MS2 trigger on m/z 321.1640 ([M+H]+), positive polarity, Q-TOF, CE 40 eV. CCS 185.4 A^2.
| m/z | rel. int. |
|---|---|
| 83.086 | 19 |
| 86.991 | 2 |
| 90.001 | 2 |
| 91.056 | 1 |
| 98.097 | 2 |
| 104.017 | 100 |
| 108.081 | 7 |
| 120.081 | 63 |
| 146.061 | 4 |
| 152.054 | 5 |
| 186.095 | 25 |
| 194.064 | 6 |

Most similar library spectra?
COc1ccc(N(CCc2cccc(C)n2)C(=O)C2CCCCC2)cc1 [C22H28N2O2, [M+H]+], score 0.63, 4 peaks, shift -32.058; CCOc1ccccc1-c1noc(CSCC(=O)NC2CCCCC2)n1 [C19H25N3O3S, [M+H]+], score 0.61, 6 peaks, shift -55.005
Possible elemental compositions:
C17H21F5 (+1.2 ppm), C17H24N2O2S (+2.7 ppm), C19H25ClO2 (+7.5 ppm), C14H28N2O2S2 (-7.8 ppm); 35 CHNOPSFCl formulas within 10 ppm
Deduce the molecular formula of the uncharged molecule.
C17H24N2O2S
Formula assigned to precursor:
C17H25N2O2S+
What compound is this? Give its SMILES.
Cc1ccc(NC(=O)CSCC(=O)NC2CCCC2C)cc1
Which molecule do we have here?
N-(2-methylcyclopentyl)-2-({[(4-methylphenyl)carbamoyl]methyl}sulfanyl)acetamide
